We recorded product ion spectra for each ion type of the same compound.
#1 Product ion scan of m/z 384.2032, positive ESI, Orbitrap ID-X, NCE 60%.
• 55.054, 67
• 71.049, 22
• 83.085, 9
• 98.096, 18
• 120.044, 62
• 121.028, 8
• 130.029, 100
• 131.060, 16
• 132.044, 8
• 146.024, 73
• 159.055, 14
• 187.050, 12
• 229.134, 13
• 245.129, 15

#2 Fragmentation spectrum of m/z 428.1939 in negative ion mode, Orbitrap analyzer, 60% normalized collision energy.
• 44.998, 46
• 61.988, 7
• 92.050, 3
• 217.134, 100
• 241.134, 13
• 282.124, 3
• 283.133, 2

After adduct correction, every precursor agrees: 383.1959 from 384.2032 as [M+H]+; 383.1957 from 428.1939 as [M+HCOO]-.
Write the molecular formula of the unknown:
C20H25N5O3
Which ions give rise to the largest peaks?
from the [M+H]+ precursor, 146.024 C8H4NO2+; 130.029 C8H4NO+; 120.044 C7H6NO+; 71.049 C4H7O+; 55.054 C4H7+
Any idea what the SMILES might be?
O=C(Nc1ccc(C(=O)N2CCCCCC2)cc1)c1cn(C2CCOC2)nn1
